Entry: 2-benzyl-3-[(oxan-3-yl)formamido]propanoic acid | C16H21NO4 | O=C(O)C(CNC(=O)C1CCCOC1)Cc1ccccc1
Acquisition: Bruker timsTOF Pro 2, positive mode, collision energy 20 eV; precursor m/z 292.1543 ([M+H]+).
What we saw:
(274.144 | 100) [C16H20NO3+] (145.066 | 75) [C10H9O+] (162.092 | 73) [C10H12NO+] (130.087 | 63) [C6H12NO2+] (113.060 | 41) [C6H9O2+] (292.155 | 18) [C16H22NO4+] (117.071 | 16) [C9H9+] (85.066 | 16) [C5H9O+] (133.065 | 15) [C9H9O+] (180.102 | 14) [C10H14NO2+] (142.086 | 13) [C7H12NO2+] (246.150 | 3) [C15H20NO2+]
